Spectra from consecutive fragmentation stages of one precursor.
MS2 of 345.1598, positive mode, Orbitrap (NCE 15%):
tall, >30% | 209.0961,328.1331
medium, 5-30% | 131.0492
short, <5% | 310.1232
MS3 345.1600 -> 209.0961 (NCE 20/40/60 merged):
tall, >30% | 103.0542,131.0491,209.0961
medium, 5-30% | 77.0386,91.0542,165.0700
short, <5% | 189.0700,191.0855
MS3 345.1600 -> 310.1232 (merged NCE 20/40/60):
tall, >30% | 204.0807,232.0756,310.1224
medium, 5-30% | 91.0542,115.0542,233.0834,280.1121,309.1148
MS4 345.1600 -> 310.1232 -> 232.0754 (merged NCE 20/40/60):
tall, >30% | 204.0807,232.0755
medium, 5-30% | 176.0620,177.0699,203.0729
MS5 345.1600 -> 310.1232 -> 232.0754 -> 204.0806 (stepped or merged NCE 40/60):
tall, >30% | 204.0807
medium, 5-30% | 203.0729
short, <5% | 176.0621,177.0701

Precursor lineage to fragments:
C22H21N2O2+ -(C7H8N2O)-> C15H13O+
C22H21N2O2+ -(H5NO)-> C22H16NO+ -(C6H6)-> C16H10NO+ -(CO)-> C15H10N+
Adduct: [M+H]+
Formula: C22H20N2O2
Smiles: NC(=O)c1ccccc1NC(=O)c1ccccc1CCc1ccccc1
